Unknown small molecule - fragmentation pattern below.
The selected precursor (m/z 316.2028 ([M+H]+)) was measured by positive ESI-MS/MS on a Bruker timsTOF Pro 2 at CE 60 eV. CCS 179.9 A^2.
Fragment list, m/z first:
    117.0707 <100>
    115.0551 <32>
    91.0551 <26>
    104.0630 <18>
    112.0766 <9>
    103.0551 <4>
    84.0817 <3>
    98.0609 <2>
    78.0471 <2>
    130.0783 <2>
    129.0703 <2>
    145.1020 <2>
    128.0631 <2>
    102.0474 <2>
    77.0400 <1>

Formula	C18H25N3O2
Smiles	CN1CC(NC(=O)NCc2ccc(C3CCC3)cc2)CCC1=O
